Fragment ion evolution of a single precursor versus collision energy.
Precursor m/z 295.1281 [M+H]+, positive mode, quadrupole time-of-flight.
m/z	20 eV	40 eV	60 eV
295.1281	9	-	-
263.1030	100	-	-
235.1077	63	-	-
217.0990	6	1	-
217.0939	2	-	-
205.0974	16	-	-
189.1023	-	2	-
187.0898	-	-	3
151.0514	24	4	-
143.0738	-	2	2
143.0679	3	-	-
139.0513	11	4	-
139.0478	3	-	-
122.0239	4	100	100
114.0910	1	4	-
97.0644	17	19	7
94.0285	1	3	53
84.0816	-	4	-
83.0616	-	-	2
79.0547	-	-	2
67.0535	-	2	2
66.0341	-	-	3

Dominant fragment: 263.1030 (C13H15N2O4+) at low energy, 122.0239 (C6H4NO2+) at high energy.
Formula:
C14H18N2O5
Which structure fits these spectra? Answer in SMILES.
O=C(NCC1(C(=O)OC)CCOCC1)c1cccnc1O
